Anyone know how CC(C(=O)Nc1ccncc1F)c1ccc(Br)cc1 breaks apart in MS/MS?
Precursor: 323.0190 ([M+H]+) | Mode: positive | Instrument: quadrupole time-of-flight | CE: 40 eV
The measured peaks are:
below 5%: 96.0257, 103.0546
5-30%: 104.0629, 182.9809
above 30% of base peak: 113.0516
